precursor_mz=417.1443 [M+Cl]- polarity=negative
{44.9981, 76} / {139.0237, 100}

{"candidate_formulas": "C19H22N6O3 (-1.2 ppm), C18H30Cl2F2N2 (-1.3 ppm), C13H27ClN6O5 (+4.6 ppm); 45 CHNOPSFCl formulas within 5 ppm", "formula": "C19H22N6O3", "smiles": "C(C(=O)NC1CCN(c2cc(=O)n(C)c(=O)n2C)C1)c1cn2ccccc2n1", "instrument": "Orbitrap ID-X", "collision_energy": "20% (normalized)"}
